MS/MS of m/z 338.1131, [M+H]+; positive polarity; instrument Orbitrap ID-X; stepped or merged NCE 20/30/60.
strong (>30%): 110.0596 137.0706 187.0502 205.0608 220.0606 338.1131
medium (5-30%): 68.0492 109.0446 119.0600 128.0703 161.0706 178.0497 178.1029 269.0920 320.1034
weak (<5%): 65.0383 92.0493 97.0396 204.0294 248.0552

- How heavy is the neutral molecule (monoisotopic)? 337.1063
- Parent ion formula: C18H16N3O4+
- Which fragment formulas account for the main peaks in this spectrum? 320.1034 C18H14N3O3+, 187.0502 C10H7N2O2+, 178.0497 C9H8NO3+, 161.0706 C9H9N2O+, 119.0600 C7H7N2+, 110.0596 C6H8NO+, 92.0493 C6H6N+, 65.0383 C5H5+
- What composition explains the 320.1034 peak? C18H14N3O3+
- What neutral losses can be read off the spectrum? H2O (water) to 320.1034
- MolecularFormula: C18H15N3O4
- Index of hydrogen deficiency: 13
- Can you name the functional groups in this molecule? amide, benzene ring, pyridine, pyrimidine
- Best-matching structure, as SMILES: Cc1ccc2ncc(C(=O)Nc3ccc4c(c3)OCCO4)c(=O)n2c1
